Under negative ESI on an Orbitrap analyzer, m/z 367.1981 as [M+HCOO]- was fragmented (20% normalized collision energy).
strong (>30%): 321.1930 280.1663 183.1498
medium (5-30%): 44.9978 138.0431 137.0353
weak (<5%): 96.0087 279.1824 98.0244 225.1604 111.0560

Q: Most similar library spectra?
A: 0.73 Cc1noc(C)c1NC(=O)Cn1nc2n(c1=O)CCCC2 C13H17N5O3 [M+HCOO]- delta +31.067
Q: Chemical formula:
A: C16H26N4O3
Q: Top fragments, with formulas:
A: 321.1930 C16H25N4O3-; 280.1663 C14H22N3O3-; 183.1498 C10H19N2O-
Q: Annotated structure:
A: Cc1noc(C)c1NC(=O)N1CCCC(CNC(=O)C(C)C)C1
